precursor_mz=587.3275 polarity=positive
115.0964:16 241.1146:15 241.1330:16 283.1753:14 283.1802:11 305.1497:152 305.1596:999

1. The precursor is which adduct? [2M+Na]+
2. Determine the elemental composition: C13H22N4O3
3. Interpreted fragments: 305.1596 C13H22N4NaO3+
4. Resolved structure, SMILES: O=C1C(=O)NCC2CN(C(=O)N(CC)C(C)C)CCN12
5. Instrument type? Bruker timsTOF Pro 2
6. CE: 40 eV
7. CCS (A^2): 237.4
